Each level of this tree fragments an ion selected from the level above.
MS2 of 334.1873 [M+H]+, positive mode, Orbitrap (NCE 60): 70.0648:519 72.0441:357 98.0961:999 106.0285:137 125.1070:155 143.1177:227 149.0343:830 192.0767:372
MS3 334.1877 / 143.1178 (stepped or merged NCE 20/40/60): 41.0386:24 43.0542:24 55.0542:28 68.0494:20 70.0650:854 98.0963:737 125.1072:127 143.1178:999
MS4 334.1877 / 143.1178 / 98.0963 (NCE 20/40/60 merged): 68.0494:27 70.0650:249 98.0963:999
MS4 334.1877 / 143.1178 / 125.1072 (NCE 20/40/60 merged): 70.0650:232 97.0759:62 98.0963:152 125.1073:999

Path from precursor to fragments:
C16H24N5O3+, minus C9H9N3O2 gives C7H15N2O+, minus CH3NO gives C6H12N+
C16H24N5O3+, minus C9H9N3O2 gives C7H15N2O+, minus H2O gives C7H13N2+
MolecularFormula:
C16H23N5O3
Proposed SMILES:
CCN1CCCC(NC(=O)Nc2ccc(C(=O)N(C)C)cn2)C1=O
